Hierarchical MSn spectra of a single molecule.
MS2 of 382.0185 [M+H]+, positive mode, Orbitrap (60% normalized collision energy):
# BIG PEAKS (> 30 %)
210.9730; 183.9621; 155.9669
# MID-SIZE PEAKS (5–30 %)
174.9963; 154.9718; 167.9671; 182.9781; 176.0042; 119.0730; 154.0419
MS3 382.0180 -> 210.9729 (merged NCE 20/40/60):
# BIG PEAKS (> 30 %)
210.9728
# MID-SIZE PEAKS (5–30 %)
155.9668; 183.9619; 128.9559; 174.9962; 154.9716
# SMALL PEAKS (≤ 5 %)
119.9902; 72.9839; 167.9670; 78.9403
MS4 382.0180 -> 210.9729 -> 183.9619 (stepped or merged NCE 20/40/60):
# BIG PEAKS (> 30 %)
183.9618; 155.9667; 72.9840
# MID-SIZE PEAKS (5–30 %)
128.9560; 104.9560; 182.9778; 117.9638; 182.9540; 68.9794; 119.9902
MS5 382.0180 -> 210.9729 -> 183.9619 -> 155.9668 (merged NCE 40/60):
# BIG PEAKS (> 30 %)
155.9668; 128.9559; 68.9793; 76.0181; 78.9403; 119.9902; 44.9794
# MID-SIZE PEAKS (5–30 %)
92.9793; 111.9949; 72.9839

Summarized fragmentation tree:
C16H14Cl2N3O2S+ -(C8H10ClNO)-> C8H4ClN2OS+ -(CHN)-> C7H3ClNOS+ -(CO)-> C6H3ClNS+
1. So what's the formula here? C16H13Cl2N3O2S
2. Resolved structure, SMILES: O=C(NCC(O)c1cccc(Cl)c1)c1cn[nH]c1-c1ccc(Cl)s1
